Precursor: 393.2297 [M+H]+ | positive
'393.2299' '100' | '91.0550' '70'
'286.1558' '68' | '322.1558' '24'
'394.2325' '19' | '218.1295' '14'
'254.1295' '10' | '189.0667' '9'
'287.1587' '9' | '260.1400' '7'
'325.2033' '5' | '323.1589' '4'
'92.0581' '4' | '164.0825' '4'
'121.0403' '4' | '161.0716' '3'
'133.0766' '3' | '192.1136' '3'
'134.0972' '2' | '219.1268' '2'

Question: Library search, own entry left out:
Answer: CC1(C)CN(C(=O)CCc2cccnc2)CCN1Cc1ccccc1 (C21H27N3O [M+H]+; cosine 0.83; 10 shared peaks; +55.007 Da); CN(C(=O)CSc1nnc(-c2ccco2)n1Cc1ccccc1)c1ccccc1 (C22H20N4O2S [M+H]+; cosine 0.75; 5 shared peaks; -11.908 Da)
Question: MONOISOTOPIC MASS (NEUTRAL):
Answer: 392.2212
Question: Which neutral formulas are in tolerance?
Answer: C19H36O6S (-2.1 ppm), C23H28N4O2 (+3.1 ppm), C17H33ClN4O4 (+8.6 ppm); 55 CHNOPSFCl formulas within 10 ppm
Question: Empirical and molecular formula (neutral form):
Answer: C23H28N4O2
Question: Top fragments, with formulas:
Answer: 322.1558 C19H20N3O2+, 286.1558 C16H20N3O2+, 91.0550 C7H7+
Question: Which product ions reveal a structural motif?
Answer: 91.0550 = benzyl/tropylium
Question: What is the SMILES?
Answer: CC1(C)CN(C(=O)c2ccnc(NC(=O)C3CC3)c2)CCN1Cc1ccccc1
Question: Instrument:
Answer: Bruker timsTOF Pro 2
Question: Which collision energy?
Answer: stepped 20/40/60 eV
Question: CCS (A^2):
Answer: 199.2
